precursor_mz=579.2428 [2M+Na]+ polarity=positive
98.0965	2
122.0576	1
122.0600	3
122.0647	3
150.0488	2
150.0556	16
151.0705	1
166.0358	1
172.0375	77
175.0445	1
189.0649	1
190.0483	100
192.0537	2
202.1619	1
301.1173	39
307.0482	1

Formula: C14H18N2O4
Precursor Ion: C28H36N4NaO8+
Fragments: 172.0375 C8H7NNaO2+; 150.0556 C8H8NO2+
Smiles: C(C1CC1)C(NC(=O)Cn1ccc(C)cc1=O)C(=O)O
Instrument: Bruker timsTOF Pro 2
Collision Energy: 60 eV
Ccs: 229.7
